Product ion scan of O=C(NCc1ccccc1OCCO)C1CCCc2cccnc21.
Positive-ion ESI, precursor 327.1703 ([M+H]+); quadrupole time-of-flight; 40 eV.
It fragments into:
- over 30%: 105.0704 [C8H9+] 132.0814 [C9H10N+] 133.0655 [C9H9O+]
- 5 to 30%: 77.0387 [C6H5+] 79.0544 [C6H7+] 107.0496 [C7H7O+] 117.0576 [C8H7N+]
- up to 5%: 160.0764 [C10H10NO+]
Collision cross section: 176.2
